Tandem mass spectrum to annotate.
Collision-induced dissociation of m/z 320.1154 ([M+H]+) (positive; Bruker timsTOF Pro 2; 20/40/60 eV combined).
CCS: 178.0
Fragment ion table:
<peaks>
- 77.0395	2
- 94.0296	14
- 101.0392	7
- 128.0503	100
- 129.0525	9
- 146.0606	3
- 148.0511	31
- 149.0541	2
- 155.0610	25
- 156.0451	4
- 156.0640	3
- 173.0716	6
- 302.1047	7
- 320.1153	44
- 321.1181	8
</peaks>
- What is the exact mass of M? 319.1069
- Elemental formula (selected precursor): C17H14N5O2+
- Can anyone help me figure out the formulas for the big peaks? 302.1047 C17H12N5O+; 173.0716 C10H9N2O+; 156.0451 C10H6NO+; 155.0610 C10H7N2+; 148.0511 C7H6N3O+; 128.0503 C9H6N+
- Annotate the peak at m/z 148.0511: C7H6N3O+
- Neutral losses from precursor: H2O (water) to 302.1047
- Formula: C17H13N5O2
- What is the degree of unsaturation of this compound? 14
- Candidate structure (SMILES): O=C(NCc1nc(-c2ccco2)n[nH]1)c1ccc2ccccc2n1
